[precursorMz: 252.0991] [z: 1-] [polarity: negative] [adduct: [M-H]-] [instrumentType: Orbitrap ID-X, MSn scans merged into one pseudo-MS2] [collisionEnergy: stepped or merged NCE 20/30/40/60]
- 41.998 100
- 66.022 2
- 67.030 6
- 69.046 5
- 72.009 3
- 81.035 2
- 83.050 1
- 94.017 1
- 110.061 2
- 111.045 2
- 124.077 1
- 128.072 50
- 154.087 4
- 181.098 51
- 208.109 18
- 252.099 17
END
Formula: C11H15N3O4
Fragments: 208.109 C10H14N3O2-, 128.072 C6H10NO2-, 72.009 C2H2NO2-, 69.046 C3H5N2-, 67.030 C3H3N2-, 41.998 CNO-
Groups: carboxylic acid, amide, pyrazole
Smiles: O=C(O)Cn1cc(NC(=O)C2CCCCO2)cn1
